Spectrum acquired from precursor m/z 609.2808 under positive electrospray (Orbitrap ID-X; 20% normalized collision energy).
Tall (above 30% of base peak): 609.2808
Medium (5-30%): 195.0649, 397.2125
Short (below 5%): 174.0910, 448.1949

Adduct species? [M+H]+. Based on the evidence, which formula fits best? C33H40N2O9. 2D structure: COC(=O)C1C2CC3c4[nH]c5cc(OC)ccc5c4CCN3CC2CC(OC(=O)c2cc(OC)c(OC)c(OC)c2)C1OC. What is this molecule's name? reserpine.
